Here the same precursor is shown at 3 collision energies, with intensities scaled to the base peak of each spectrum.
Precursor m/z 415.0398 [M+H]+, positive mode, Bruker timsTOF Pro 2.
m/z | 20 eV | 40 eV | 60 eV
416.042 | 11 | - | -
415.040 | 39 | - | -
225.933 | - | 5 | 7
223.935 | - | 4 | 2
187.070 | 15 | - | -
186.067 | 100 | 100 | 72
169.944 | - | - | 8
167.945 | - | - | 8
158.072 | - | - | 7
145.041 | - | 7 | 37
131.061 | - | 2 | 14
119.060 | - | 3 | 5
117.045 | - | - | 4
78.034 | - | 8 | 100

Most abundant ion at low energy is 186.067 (C10H8N3O+); at high energy it is 78.034 (C5H4N+).
Formula: C18H15BrN4O3
Smiles: COC(=O)c1cc(Br)ccc1NC(=O)c1cnn(-c2ccccn2)c1C
